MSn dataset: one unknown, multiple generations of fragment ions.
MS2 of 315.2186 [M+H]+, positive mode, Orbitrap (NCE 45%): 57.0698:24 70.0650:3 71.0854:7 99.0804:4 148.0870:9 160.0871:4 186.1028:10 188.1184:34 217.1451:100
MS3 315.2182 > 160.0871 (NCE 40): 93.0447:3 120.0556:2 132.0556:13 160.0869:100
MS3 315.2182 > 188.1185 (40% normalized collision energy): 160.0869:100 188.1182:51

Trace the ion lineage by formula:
C18H27N4O+ -(C9H17NO)-> C9H10N3+
C18H27N4O+ -(C7H13NO)-> C11H14N3+
Question: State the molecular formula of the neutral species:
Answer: C18H26N4O
Question: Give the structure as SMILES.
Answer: CCn1c(C2CCN(C(=O)CC(C)(C)C)C2)nc2cccnc21
Question: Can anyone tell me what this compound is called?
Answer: 1-(3-{3-ETHYL-3H-IMIDAZO[4,5-B]PYRIDIN-2-YL}PYRROLIDIN-1-YL)-3,3-DIMETHYLBUTAN-1-ONE
